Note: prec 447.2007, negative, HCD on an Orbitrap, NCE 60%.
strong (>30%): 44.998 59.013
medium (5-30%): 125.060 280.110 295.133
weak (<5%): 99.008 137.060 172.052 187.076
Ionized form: [M+HCOO]-. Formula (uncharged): C23H30O6. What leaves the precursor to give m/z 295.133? C5H12O5. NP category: Terpenoids / Steroids. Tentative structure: CC(=O)OCC(=O)C1(O)CCC2C3CCC4=CC(=O)C=CC4(C)C3C(O)CC21C. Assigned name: prednisolone acetate.
